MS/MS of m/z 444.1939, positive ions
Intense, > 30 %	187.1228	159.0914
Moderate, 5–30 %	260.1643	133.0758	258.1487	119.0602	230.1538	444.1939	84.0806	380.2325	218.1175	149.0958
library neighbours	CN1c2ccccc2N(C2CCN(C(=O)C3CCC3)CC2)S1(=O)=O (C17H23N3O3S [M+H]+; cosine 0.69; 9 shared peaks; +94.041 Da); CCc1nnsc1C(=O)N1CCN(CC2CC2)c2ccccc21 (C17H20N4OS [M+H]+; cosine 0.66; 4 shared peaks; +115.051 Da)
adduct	[M+H]+
neutral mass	443.1879
formula	C23H29N3O4S
fragments	260.1643 C16H22NO2+, 258.1487 C16H20NO2+, 187.1228 C12H15N2+, 159.0914 C10H11N2+, 133.0758 C8H9N2+
smiles	CC(C)c1ccc(OCC(=O)N2CCC(N3c4ccccc4N(C)S3(=O)=O)CC2)cc1
instrument	Orbitrap ID-X
collision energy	NCE 30%
